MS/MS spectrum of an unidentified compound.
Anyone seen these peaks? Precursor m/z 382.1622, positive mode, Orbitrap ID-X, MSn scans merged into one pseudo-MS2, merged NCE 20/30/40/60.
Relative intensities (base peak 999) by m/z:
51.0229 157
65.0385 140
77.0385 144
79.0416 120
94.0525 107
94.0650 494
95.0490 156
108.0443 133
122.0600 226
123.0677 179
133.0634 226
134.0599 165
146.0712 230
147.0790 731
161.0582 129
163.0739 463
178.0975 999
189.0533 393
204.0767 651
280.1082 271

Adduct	[M+H]+
Neutral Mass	381.1549
Precursor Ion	C18H20N7O3+
Fragments	163.0739 C8H9N3O+, 147.0790 C8H9N3+, 94.0650 C6H8N+
Diagnostic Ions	77.0385 = phenyl
Formula	C18H19N7O3
Rdbe	13
Groups	amide; methoxy; urea; benzene ring
Smiles	COc1ccc(NC(=O)NCc2cccc(C(N)=O)c2)cc1-n1nnnc1C
